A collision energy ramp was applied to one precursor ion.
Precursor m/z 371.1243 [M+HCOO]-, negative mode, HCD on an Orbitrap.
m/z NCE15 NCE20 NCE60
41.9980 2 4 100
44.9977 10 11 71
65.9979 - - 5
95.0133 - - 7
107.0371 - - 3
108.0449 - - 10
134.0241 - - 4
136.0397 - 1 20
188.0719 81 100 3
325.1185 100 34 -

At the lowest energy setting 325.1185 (C18H17N2O4-) is the base peak; at the highest, 41.9980 (CNO-) is.
Q: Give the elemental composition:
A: C18H18N2O4
Q: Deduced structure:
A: O=C(NCC1(O)CCc2ccccc21)Nc1ccc2c(c1)OCO2
